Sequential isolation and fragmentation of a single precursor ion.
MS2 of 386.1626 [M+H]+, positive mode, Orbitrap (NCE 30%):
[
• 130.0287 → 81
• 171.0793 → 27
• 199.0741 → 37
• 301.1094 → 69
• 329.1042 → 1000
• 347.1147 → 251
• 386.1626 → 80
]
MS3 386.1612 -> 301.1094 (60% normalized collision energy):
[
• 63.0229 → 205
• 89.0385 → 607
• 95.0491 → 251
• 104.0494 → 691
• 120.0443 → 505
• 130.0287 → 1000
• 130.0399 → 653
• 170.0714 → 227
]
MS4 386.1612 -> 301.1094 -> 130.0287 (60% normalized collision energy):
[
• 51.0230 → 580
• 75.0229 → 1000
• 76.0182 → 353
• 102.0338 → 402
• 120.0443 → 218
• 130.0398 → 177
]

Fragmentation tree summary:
C22H20N5O2+ -(C4H7NO)-> C18H13N4O+ -(C10H9N3)-> C8H4NO+
1. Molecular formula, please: C22H19N5O2
2. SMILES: Cc1ccc(C(=O)NC2CC2)cc1-n1ncc(C(=O)c2cccc(C#N)c2)c1N
3. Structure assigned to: Acumapimod
